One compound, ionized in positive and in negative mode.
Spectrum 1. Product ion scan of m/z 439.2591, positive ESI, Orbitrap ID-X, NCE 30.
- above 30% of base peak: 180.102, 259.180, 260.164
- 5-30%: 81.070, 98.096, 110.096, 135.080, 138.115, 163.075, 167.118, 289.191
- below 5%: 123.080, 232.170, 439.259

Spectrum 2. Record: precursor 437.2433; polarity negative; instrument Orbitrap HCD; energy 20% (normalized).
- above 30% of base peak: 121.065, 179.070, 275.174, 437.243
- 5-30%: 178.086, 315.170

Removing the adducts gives 438.2518 from 439.2591 as [M+H]+; 438.2506 from 437.2433 as [M-H]-.
{"formula": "C26H34N2O4", "fragments": "from the [M+H]+ precursor, 260.164 C16H22NO2+, 259.180 C16H23N2O+, 180.102 C10H14NO2+, 110.096 C7H12N+, 98.096 C6H12N+", "smiles": "Cc1ccc(C)c(OCC(=O)NC2CCCCC2NC(=O)COc2cc(C)ccc2C)c1"}
